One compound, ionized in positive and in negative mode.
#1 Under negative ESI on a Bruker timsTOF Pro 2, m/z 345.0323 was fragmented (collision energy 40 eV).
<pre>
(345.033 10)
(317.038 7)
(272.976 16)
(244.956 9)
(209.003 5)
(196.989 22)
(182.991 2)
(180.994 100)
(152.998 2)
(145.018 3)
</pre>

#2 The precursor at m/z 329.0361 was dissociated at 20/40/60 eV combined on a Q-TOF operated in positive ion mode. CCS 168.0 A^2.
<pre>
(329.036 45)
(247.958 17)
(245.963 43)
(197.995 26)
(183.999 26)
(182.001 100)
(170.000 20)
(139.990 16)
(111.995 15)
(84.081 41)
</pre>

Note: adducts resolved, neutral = 346.0396 from 345.0323 as [M-H]-; 346.0394 from 329.0361 as [M+H-H2O]+.
1. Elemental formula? C13H15ClN2O5S
2. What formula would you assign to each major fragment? from the [M+H-H2O]+ precursor, 245.963 C8H5ClNO4S+, 182.001 C8H5ClNO2+, 170.000 C7H5ClNO2+, 139.990 C6H3ClNO+, 84.081 C5H10N+
3. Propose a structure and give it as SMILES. CC1(CO)CCN1S(=O)(=O)c1cc2c(cc1Cl)NC(=O)CO2
